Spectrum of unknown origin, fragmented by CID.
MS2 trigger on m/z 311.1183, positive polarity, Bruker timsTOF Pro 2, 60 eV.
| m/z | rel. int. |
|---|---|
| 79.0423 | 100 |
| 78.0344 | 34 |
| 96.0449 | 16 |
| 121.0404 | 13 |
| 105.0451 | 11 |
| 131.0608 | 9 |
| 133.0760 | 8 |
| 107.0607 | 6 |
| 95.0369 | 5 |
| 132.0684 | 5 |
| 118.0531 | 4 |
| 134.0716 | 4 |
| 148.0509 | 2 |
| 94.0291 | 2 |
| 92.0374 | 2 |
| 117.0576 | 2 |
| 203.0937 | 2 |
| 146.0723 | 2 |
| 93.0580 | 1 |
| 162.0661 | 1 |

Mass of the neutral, [M+H]+ basis: 311.1183 - 1.0073 = 310.1110 Da
Mass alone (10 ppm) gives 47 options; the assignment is C13H18N4O3S, error +3.4 ppm, RDBE 7.
What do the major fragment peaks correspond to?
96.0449 C5H6NO+, loss of C8H13N3O2S
79.0423 C5H5N+, loss of C8H14N3O3S
78.0344 C5H4N+, loss of C8H15N3O3S
Portions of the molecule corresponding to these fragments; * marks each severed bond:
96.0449 *Oc1cccnc1
79.0423 *c1cccnc1
78.0344 *c1cccnc1
Our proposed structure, CCCS(=O)(=O)Nc1c(C)nn(C)c1Oc1cccnc1, matches the formula C13H18N4O3S.
